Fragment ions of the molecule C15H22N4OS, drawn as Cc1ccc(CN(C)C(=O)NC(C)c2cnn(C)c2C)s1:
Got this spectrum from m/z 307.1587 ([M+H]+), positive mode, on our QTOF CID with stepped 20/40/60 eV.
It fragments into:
#mz  Abundance [%]  assignment
97.0767  32  C5H9N2+
111.0268  28  C6H7S+
113.0714  8  C5H9N2O+
123.0925  100  C7H11N2+
166.0984  27  C8H12N3O+
211.0906  2  C10H15N2OS+
307.1600  18  C15H23N4OS+
